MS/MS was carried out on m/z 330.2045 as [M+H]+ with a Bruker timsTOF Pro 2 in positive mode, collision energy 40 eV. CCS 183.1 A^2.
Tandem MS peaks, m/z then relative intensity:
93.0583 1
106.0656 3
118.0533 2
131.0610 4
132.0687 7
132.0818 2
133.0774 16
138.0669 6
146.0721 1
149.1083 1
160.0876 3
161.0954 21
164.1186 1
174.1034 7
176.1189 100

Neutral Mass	329.1964
Precursor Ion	C16H24N7O+
Fragments	176.1189 C10H14N3+, 174.1034 C10H12N3+, 160.0876 C9H10N3+, 138.0669 C6H8N3O+, 133.0774 C8H9N2+, 132.0687 C8H8N2+, 131.0610 C8H7N2+
Formula	C16H23N7O
Smiles	CCn1nc(C)c(C(=O)N2CCCC2c2ccc(N(C)C)nn2)n1
